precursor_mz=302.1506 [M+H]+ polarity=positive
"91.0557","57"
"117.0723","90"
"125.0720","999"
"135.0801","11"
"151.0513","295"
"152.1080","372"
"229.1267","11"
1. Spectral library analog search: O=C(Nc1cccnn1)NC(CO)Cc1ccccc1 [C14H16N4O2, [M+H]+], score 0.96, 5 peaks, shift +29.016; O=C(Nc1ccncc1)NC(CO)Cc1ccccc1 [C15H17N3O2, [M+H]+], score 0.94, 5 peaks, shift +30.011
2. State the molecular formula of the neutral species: C16H19N3O3
3. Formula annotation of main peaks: 152.1080 C9H14NO+, 151.0513 C7H7N2O2+, 125.0720 C6H9N2O+, 117.0723 C9H9+, 91.0557 C7H7+
4. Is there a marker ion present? 91.0557 = benzyl/tropylium
5. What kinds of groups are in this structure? alcohol; urea; benzene ring; pyridine
6. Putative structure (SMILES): Cn1cccc(NC(=O)NC(CO)Cc2ccccc2)c1=O
7. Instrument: Bruker timsTOF Pro 2
8. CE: 20 eV
9. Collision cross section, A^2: 169.2
